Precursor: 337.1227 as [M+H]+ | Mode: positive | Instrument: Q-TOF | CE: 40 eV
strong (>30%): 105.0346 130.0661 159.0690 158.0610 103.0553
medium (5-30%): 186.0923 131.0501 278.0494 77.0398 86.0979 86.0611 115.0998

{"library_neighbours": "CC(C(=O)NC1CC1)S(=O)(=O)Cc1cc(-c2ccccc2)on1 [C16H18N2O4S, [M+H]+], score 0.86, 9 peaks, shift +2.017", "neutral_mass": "336.1144", "candidate_formulas": "C19H19F3S (-1.6 ppm), C16H20N2O4S (+3.1 ppm), C17H13FN6O (+5.8 ppm), C10H23Cl2FN4O3 (+6.8 ppm); 79 CHNOPSFCl formulas within 10 ppm", "formula": "C16H20N2O4S", "fragments": "278.0494 C13H12NO4S+; 159.0690 C10H9NO+; 158.0610 C10H8NO+; 130.0661 C9H8N+; 115.0998 C6H13NO+; 86.0979 C5H12N+; 86.0611 C4H8NO+; 77.0398 C6H5+", "diagnostic_ions": "77.0398 = phenyl", "smiles": "CCCNC(=O)C(C)S(=O)(=O)Cc1cc(-c2ccccc2)on1"}
